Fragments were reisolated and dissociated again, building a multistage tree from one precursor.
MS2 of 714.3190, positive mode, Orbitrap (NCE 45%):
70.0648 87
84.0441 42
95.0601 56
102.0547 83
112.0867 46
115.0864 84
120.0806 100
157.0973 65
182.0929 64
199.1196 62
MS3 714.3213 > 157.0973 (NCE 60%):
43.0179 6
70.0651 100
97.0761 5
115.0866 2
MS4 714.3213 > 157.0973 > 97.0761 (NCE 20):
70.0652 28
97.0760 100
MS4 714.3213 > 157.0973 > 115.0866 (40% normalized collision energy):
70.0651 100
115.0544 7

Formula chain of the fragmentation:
C32H44N9O10+ -(C25H31N7O8)-> C7H13N2O2+ -(C2H4O2)-> C5H9N2+
C32H44N9O10+ -(C25H31N7O8)-> C7H13N2O2+ -(C2H2O)-> C5H11N2O+
Adduct: [M+H]+
Formula: C32H43N9O10
Smiles: CC(=O)NC(CCCN=C(N)N)C(=O)NC(CCC(=O)O)C(=O)NC(C(=O)NC(Cc1ccccc1)C(=O)Nc1ccc([N+](=O)[O-])cc1)C(C)O
Name: RETF
